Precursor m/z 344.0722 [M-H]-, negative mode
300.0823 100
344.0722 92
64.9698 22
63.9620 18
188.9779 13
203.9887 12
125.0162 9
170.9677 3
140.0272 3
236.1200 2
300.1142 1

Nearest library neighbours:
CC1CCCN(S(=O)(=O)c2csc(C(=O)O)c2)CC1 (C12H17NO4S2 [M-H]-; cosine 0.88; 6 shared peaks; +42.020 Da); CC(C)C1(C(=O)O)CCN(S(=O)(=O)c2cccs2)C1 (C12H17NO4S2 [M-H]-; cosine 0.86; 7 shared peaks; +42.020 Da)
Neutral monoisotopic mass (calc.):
345.0802
Formula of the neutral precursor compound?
C15H20ClNO4S
Write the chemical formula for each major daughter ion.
300.0823 C14H19ClNO2S-, 203.9887 C7H7ClNO2S-, 188.9779 C7H6ClO2S-, 64.9698 HO2S-, 63.9620 O2S-
Compound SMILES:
Cc1ccc(Cl)cc1S(=O)(=O)N1CCCC(CCC(=O)O)C1
Which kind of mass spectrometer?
Orbitrap ID-X
Energy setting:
merged NCE 20/30/60
